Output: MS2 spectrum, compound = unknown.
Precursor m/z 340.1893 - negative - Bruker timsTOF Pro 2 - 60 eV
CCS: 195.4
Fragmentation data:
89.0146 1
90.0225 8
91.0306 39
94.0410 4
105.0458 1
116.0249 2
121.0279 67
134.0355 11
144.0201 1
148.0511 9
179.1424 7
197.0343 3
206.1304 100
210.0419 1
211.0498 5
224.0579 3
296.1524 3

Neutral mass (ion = [M-H]-): 340.1893 + 1.0073 = 341.1966 Da.
Formula: C17H23N7O, +0.5 ppm, RDBE 10 (one of 30 candidates at 10 ppm).
Going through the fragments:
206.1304 C11H16N3O-, loss of C6H6N4
148.0511 C7H6N3O-, loss of C10H16N4
94.0410 C4H4N3-, loss of C13H18N4O
Substructures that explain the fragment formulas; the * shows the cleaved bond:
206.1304 *C(=O)Nc1cc(CC(C)C(C)(C)C)n[nH]1
148.0511 *C(=O)Nc1cc(CC(*)C)n[nH]1
94.0410 *Cc1cc(N*)[nH]n1
Our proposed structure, CC(Cc1cc(NC(=O)c2cnc3c(c2)nnn3C)[nH]n1)C(C)(C)C, matches the formula C17H23N7O.
